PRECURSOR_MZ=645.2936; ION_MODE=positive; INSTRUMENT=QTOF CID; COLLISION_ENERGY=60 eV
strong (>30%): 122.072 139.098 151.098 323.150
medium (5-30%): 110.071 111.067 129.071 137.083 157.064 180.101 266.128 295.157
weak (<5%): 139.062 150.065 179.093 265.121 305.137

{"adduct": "[2M+H]+", "formula": "C18H18N4O2", "fragments": "323.150 C18H19N4O2+; 157.064 C11H9O+; 151.098 C7H11N4+; 139.098 C6H11N4+; 122.072 C6H8N3+", "smiles": "O=C(COc1ccc2ccccc2c1)NCc1nncn1C1CC1"}
